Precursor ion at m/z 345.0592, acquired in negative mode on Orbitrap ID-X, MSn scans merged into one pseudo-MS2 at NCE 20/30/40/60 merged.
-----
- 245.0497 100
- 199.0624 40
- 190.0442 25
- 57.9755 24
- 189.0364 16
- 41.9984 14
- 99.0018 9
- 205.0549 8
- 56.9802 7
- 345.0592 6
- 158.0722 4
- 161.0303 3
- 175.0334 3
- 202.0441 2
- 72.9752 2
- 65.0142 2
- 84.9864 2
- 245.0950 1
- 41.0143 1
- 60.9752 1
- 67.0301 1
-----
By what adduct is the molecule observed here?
[M-H]-
MolecularFormula:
C14H14N6OS2
functional_groups:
amide, thioether, benzene ring, thiazole
SMILES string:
c1cc(-c2nnc(SCC(=O)Nc3nccs3)n2N)ccc1C
